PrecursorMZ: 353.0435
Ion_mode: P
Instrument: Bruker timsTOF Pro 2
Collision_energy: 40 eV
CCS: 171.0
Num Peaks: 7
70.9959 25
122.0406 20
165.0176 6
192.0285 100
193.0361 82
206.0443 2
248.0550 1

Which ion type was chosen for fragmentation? [M+H]+
Formula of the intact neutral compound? C15H13FN2O3S2
Enter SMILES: Cc1cc(CS(=O)(=O)Cc2csc(-c3ccc(F)cc3)n2)on1
